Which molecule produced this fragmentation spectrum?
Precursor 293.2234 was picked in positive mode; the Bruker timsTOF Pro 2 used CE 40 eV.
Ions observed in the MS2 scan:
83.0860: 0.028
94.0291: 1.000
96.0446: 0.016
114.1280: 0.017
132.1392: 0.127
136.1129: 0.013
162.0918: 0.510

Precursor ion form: [M+H]+. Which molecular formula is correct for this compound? C17H28N2O2. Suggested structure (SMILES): CC(C)CC(CO)N(C)C(=O)c1cccn1C1CCCC1.
